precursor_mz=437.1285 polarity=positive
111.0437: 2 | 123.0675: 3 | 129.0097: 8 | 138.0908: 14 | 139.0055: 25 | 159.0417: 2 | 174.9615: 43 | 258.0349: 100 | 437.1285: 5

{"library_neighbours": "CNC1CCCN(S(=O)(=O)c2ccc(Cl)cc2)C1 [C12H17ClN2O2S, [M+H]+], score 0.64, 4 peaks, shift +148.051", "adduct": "[M+H]+", "candidate_formulas": "C21H28Cl2F2OS (+1.4 ppm), C21H25ClN2O4S (-2.6 ppm), C25H16F4N2O (+3.1 ppm), C17H28Cl2F2O6 (-4.3 ppm); 135 CHNOPSFCl formulas within 5 ppm", "formula": "C21H25ClN2O4S", "fragments": "258.0349 C11H13ClNO2S+, 174.9615 C6H4ClO2S+, 138.0908 C8H12NO+", "smiles": "COc1ccc(C)cc1NC(=O)CC1CCCCN1S(=O)(=O)c1ccc(Cl)cc1", "instrument": "Orbitrap ID-X", "collision_energy": "stepped or merged NCE 20/30/60"}
